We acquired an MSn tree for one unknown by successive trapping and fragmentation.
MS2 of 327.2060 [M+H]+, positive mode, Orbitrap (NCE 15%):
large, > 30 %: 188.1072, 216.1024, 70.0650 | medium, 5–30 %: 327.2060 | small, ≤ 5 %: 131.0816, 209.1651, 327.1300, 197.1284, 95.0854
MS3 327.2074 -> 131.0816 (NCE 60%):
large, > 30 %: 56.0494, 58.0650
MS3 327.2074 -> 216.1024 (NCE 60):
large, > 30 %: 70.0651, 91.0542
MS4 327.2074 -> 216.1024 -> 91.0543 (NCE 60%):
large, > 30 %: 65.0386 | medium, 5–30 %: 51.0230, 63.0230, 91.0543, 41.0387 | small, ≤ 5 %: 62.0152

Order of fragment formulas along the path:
C20H27N2O2+ -(C7H13N)-> C13H14NO2+ -(C6H7NO2)-> C7H7+
1. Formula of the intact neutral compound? C20H26N2O2
2. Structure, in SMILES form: O=C(NCC1(C2CC2)CC1)C1CCCN1C(=O)Cc1ccccc1
